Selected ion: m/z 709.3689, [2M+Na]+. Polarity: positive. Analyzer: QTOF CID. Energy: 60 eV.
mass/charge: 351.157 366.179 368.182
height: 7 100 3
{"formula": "C19H25N3O3", "precursor_ion": "C38H50N6NaO6+"}
